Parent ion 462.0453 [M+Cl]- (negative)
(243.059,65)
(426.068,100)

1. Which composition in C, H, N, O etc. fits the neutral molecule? C21H18ClN3O3S
2. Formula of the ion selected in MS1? C21H18Cl2N3O3S-
3. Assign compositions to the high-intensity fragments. 426.068 C21H17ClN3O3S-
4. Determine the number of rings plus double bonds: 14
5. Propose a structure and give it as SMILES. COc1ccc(-c2cn3c(CC(=O)Nc4ccc(OC)c(Cl)c4)csc3n2)cc1
6. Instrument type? Orbitrap ID-X
7. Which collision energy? NCE 20%
